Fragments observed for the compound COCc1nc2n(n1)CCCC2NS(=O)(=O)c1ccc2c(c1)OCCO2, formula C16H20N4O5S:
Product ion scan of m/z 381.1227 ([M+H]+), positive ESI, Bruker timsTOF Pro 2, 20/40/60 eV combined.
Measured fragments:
| ProductMz | rel_int [%] | Annotation |
| :--- | :--- | :--- |
| 107.013 | 6 | C6H3O2+ |
| 134.072 | 5 | C7H8N3+ |
| 135.044 | 6 | C8H7O2+ |
| 136.088 | 14 | C7H10N3+ |
| 149.083 | 4 | C7H9N4+ |
| 150.091 | 13 |  |
| 166.099 | 25 | C8H12N3O+ |
| 189.067 | 2 |  |
| 216.077 | 9 |  |
| 285.136 | 5 |  |
| 286.127 | 3 |  |
| 349.098 | 26 | C15H17N4O4S+ |
| 381.124 | 100 | C16H21N4O5S+ |
CCS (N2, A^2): 187.6
